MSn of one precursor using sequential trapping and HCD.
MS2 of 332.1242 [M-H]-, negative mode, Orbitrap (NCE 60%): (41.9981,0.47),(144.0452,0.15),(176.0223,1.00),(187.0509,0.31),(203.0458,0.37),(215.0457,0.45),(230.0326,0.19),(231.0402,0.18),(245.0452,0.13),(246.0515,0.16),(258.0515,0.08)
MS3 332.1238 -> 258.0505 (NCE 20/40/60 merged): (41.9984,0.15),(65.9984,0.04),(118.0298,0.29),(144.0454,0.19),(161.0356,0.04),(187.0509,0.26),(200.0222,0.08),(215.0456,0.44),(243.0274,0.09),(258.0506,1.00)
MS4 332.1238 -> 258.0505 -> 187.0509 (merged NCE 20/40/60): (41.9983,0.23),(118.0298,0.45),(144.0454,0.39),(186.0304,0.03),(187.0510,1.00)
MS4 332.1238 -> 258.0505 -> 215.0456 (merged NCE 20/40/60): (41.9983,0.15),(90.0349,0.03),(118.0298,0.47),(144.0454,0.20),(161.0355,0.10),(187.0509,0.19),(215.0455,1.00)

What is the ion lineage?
C16H18N3O5- -(C4H10O)-> C12H8N3O4- -(C2HNO2)-> C10H7N2O2-
C16H18N3O5- -(C4H10O)-> C12H8N3O4- -(CHNO)-> C11H7N2O3-
formula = C16H19N3O5
smiles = COC1=Cc2c(nc3n(c2=O)C(C)C(=O)NC3(O)C(C)C)OC=C1
